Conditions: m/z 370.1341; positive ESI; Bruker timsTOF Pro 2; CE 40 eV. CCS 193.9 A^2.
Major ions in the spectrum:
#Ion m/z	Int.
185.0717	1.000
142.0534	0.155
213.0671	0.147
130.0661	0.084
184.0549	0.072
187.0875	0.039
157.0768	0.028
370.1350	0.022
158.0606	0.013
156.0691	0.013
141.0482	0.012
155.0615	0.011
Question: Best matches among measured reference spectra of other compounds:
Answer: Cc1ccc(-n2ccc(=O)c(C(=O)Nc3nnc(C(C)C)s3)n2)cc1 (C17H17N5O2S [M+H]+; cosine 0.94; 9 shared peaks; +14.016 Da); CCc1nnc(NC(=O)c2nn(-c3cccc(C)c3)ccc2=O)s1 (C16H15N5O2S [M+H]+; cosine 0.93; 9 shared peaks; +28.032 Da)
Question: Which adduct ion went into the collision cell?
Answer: [M+H]+
Question: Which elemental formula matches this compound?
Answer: C18H19N5O2S
Question: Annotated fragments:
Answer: 213.0671 C12H9N2O2+; 187.0875 C11H11N2O+; 185.0717 C11H9N2O+; 184.0549 C7H10N3OS+; 142.0534 C9H6N2+
Question: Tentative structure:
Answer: c1(CC(C)C)nnc(NC(=O)c2nn(-c3ccc(C)cc3)ccc2=O)s1
Question: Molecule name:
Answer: 1-(4-methylphenyl)-N-[5-(2-methylpropyl)-1,3,4-thiadiazol-2-yl]-4-oxo-1,4-dihydropyridazine-3-carboxamide
